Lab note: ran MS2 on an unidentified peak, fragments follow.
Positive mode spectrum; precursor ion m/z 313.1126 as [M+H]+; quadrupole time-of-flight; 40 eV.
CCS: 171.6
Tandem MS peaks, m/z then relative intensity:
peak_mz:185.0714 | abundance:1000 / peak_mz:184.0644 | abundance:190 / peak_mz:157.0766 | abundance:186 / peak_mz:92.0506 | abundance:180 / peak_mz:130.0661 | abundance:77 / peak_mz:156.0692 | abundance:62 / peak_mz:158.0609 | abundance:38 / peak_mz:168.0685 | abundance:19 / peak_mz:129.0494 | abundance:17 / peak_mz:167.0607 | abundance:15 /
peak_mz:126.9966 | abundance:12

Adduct [M+H]+ -> M = 313.1126 - 1.0073 = 312.1053 Da
50 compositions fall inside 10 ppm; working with C16H16N4OS (+2.7 ppm; RDBE 11).
Observed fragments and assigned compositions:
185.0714 C11H9N2O+, loss of C5H8N2S
184.0644 C11H8N2O+, loss of C5H9N2S
157.0766 C10H9N2+, loss of C6H8N2OS
156.0692 C10H8N2+, loss of C6H9N2OS
92.0506 C6H6N+, loss of C10H11N3OS
Assign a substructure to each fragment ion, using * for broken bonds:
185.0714 *C(=O)c1cccn1Cc1ccncc1
184.0644 *C(=O)c1cccn1Cc1ccncc1
157.0766 *c1cccn1Cc1ccncc1
156.0692 *c1cccn1Cc1ccncc1
Assigned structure N(CC)(C(=O)c1cccn1Cc1ccncc1)c1nccs1; molecular formula C16H16N4OS.
